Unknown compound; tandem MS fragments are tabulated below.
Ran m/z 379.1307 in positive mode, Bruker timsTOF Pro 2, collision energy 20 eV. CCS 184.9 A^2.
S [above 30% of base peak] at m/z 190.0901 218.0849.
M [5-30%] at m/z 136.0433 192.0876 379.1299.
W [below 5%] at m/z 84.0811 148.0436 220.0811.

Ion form [M+H]+; neutral M computed as 379.1307 - 1.0073 = 378.1234.
Mass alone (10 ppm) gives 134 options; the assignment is C16H21F3N2O3S, error +2.4 ppm, RDBE 6.
Assign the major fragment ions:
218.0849 C9H16NO3S+, loss of C7H6F3N
190.0901 C8H16NO2S+, loss of C8H6F3NO
136.0433 C4H10NO2S+, loss of C12H12F3NO
Putative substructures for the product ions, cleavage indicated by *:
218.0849 *C(=O)C1CCCN(S(=O)(=O)CCC)C1
190.0901 *C1CCCN(S(=O)(=O)CCC)C1
Output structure CCCS(=O)(=O)N1CCCC(C(=O)Nc2cccc(C(F)(F)F)c2)C1, formula C16H21F3N2O3S.
